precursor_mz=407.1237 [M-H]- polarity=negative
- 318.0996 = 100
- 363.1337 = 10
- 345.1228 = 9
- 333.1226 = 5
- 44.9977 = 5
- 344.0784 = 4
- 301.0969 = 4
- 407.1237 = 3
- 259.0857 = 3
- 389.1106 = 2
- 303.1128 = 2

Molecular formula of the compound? C22H20N2O6. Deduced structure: c12ccccc1cc1c(n2)-c2cc3c(c(=O)n2C1OCCO)COC(=O)C3(O)CC. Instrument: Orbitrap ID-X. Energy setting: merged NCE 15/20/60.
